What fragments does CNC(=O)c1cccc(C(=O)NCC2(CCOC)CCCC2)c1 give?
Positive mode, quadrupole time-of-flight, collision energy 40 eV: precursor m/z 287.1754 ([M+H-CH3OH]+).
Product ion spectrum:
162.055[100%]
134.061[29%]
106.066[14%]
75.022[8%]
287.178[7%]
133.029[7%]
79.056[5%]
105.034[5%]
109.102[4%]
124.113[3%]
256.135[3%]
